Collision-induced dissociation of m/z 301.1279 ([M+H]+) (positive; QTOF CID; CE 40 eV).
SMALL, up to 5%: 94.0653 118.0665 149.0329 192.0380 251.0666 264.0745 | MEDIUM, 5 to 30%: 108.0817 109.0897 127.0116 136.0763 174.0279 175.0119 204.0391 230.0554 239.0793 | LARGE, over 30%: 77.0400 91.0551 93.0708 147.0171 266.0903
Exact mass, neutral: 300.1198. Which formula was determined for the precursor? C13H16F3N4O+. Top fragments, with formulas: 266.0903 C13H11F3N3+; 204.0391 C7H5F3N3O+; 175.0119 C6H2F3N2O+; 147.0171 C5H2F3N2+; 136.0763 C8H10NO+. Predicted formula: C13H15F3N4O. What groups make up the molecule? amide, primary amine, pyrimidine, trifluoromethyl. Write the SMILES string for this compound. NC1CC(NC(=O)c2cc(C(F)(F)F)ncn2)C12CCC2.
